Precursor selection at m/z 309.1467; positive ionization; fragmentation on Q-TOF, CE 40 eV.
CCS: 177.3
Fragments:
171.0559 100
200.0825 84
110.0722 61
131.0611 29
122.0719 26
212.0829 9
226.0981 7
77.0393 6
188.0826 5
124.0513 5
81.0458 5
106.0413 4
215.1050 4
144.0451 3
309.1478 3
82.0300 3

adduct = [M+H-H2O]+
diagnostic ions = 77.0393 = phenyl
formula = C16H18N6O2
rdbe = 11
groups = amide, methoxy, benzene ring, pyrrolidine, pyrazole
smiles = COC1CN(C(=O)Cn2cc3ccccc3n2)CC1c1c[nH]nn1
name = 2-(2H-indazol-2-yl)-1-[(3S,4S)-3-methoxy-4-(1H-1,2,3-triazol-4-yl)pyrrolidin-1-yl]ethan-1-one
